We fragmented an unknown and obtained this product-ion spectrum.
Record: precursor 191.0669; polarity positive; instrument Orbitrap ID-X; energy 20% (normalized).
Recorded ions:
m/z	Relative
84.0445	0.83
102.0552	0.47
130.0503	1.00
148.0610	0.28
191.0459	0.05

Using [M+H]+, the arithmetic 191.0669 - 1.0073 gives 190.0596 Da for M.
Candidate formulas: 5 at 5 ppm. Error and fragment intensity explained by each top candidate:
C12H8F2 +1.1 ppm, 0%
C7H14N2S2 -1.1 ppm, 0%
C6H10N2O5 +3.4 ppm, 100%
C7H6N6O -3.6 ppm, 32%
Discriminating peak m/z 130.0503: C6H10N2O5 explains as C5H8NO3+; C7H6N6O has no candidate.
Formula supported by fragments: C6H10N2O5, +3.4 ppm, RDBE 3.
Observed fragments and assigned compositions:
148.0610 C5H10NO4+, loss of isocyanic acid (CHNO)
130.0503 C5H8NO3+, loss of CH3NO2
102.0552 C4H8NO2+, loss of C2H3NO3
84.0445 C4H6NO+, loss of C2H5NO4
What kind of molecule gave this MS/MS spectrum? Amino acids, peptides, and analogues
Top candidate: Carglumic acid, C6H10N2O5, SMILES NC(=O)NC(CCC(=O)O)C(=O)O
